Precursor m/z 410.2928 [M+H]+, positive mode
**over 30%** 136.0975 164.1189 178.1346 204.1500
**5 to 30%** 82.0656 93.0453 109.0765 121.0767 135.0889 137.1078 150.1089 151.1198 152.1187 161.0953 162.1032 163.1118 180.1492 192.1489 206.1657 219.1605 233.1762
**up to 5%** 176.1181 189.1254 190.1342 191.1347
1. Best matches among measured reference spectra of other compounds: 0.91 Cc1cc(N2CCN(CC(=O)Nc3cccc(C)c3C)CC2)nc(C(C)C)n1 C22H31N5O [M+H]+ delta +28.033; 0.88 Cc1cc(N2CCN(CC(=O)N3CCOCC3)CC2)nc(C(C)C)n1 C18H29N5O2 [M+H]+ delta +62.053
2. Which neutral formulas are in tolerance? C22H40N3O2P (-0.7 ppm), C24H35N5O (+3.3 ppm), C20H41ClFN3O2 (-3.9 ppm); 27 CHNOPSFCl formulas within 10 ppm
3. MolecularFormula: C24H35N5O
4. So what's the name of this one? 2-{4-[6-methyl-2-(propan-2-yl)pyrimidin-4-yl]piperazin-1-yl}-N-[2-methyl-6-(propan-2-yl)phenyl]acetamide
5. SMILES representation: Cc1cc(N2CCN(CC(=O)Nc3c(C)cccc3C(C)C)CC2)nc(C(C)C)n1
6. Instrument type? Bruker timsTOF Pro 2
7. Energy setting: 60 eV
8. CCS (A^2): 214.5
